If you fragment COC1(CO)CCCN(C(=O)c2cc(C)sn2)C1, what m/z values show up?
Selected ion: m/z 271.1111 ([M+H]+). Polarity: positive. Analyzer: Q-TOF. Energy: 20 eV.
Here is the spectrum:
<MZ>126.001 209.075 221.075 239.086 271.112</MZ>
<i>0.49 0.92 1.00 0.24 0.04</i>
<assignment>"C5H4NOS+" "C10H13N2OS+" "C11H13N2OS+" "C11H15N2O2S+" "C12H19N2O3S+"</assignment>
CCS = 156.7
